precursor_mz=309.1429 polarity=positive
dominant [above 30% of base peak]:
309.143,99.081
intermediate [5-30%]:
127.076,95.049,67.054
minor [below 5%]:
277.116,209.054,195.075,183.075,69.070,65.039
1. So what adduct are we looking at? [M+H]+
2. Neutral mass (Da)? 308.1348
3. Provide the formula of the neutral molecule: C13H19F3N2O3
4. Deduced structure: COCC1(C(=O)N2CC(C(N)=O)C(C(F)(F)F)C2)CCC1
5. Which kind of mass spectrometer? Bruker timsTOF Pro 2
6. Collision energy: 20 eV
7. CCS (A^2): 160.5
